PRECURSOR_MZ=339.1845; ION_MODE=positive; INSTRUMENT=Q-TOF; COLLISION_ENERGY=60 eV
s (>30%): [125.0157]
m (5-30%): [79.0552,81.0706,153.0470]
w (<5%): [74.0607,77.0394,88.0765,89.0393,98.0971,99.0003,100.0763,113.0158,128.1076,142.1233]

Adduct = [M+H]+
Fragments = 153.0470 C9H10Cl+; 142.1233 C8H16NO+; 125.0157 C7H6Cl+; 88.0765 C4H10NO+; 81.0706 C6H9+; 79.0552 C6H7+
Diagnostic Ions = 125.0157 = chlorobenzyl; 77.0394 = phenyl
Formula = C18H27ClN2O2
Smiles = c1c(Cl)cccc1C(C)(C)C(=O)NCC1CCCCN1CCO
